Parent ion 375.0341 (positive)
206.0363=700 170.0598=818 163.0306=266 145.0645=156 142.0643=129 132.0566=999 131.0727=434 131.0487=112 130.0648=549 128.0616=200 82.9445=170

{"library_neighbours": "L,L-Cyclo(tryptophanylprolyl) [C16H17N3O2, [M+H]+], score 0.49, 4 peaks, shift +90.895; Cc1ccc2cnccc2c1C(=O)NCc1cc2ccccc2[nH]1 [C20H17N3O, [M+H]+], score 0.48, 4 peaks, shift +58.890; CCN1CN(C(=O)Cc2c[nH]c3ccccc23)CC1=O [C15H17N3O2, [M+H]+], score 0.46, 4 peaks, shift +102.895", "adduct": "[M+NH4]+", "formula": "C12H14Cl2FNO4S", "precursor_ion": "C12H18Cl2FN2O4S+", "class": "Benzene and substituted derivatives / Benzenesulfonyl compounds", "smiles": "CS(=O)(=O)c1ccc(C(O)C(CF)NC(=O)C(Cl)Cl)cc1", "name": "Florfenicol", "instrument": "Orbitrap ID-X", "collision_energy": "NCE 60"}
